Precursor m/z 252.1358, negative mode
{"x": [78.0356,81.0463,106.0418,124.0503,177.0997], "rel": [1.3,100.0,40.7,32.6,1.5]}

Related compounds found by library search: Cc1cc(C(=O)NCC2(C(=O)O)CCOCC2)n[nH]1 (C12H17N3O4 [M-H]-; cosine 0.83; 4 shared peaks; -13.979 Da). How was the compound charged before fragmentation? [M-H]-. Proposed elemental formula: C12H19N3O3. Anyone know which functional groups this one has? carboxylic acid, amide, pyrazole. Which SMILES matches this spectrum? CCC(CC)(CNC(=O)c1cc(C)[nH]n1)C(=O)O. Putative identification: 2-ethyl-2-{[(5-methyl-1H-pyrazol-3-yl)formamido]methyl}butanoic acid. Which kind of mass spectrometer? Bruker timsTOF Pro 2. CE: 60 eV. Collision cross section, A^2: 161.3.
